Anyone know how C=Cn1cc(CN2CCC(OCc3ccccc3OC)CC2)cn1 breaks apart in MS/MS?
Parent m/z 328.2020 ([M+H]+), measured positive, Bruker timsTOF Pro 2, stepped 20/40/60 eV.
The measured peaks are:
mass/charge;int;assignment
80.0495;4;C5H6N+
81.0450;7;C4H5N2+
91.0542;9;C7H7+
107.0606;100;C6H7N2+
121.0651;17;C8H9O+
220.1336;4;C13H18NO2+
328.2023;18;C19H26N3O2+
